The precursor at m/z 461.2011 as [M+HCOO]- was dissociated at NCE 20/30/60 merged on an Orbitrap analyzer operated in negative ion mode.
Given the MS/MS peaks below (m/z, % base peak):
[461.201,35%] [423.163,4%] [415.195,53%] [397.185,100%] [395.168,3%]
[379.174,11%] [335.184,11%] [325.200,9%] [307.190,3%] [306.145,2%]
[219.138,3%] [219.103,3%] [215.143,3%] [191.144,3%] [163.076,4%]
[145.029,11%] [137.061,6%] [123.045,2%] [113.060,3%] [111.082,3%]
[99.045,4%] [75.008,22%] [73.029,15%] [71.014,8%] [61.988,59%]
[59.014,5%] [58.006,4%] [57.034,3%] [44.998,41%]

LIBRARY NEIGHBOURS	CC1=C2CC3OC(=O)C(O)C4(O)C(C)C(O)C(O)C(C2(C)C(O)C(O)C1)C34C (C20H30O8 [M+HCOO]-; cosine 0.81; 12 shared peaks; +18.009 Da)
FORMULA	C20H32O9
CLASS	Prenol lipids / Terpene lactones
GROUPS	lactone; alcohol
SMILES	OC12C(O)C(=O)OC3CC4C(C)(O)CC(O)C(O)C4(C)C(C(O)C(O)C1C)C32C
NAME	(1beta,2alpha,4xi,5xi,9xi,11alpha,12alpha,13xi,15beta)-1,2,4,11,12,14,15-Heptahydroxypicrasan-16-one
